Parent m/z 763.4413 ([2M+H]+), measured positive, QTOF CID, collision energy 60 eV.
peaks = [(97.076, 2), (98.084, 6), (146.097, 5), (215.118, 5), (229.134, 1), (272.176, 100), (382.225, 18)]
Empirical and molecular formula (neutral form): C21H27N5O2. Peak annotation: 382.225 C21H28N5O2+; 272.176 C16H22N3O+; 98.084 C5H10N2+. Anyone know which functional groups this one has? lactam, tertiary amine, benzene ring, piperazine. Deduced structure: O=C1C(N2CCN(Cc3nnc(C4CC4)o3)CC2)CCCN1c1ccccc1.
